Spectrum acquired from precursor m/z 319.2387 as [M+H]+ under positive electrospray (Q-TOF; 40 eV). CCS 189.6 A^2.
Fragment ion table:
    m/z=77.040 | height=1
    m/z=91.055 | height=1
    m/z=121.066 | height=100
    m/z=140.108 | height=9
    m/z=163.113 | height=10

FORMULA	C19H30N2O2
SMILES	CCCOc1ccc(CNC(=O)C2CCN(C)C(C)C2)c(C)c1
